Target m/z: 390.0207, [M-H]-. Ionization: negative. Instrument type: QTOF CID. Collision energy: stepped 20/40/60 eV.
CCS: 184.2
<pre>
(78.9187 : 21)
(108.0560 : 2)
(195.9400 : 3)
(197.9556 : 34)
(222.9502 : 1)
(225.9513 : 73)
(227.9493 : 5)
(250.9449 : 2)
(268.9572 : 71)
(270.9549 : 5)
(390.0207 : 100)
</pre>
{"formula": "C15H14BrN5O3", "fragments": "268.9572 C9H6BrN2O3-, 225.9513 C8H5BrNO2-, 197.9556 C7H5BrNO-, 78.9187 Br-", "name": "7-bromo-N-[(3-cyclopropyl-1H-1,2,4-triazol-5-yl)methyl]-3-oxo-3,4-dihydro-2H-1,4-benzoxazine-5-carboxamide", "smiles": "O=C1COc2cc(Br)cc(C(=O)NCc3nc(C4CC4)n[nH]3)c2N1"}
